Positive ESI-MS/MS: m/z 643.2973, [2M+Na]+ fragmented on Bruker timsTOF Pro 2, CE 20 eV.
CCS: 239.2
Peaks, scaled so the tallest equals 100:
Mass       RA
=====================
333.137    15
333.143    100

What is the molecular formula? C16H18N6O. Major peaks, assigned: 333.143 C16H18N6NaO+.
